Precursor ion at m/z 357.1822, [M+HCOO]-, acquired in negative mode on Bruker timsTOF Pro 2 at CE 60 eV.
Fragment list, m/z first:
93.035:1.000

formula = C19H24N2O2
smiles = CC(CCc1ccccc1)NC(=O)NCCOc1ccccc1
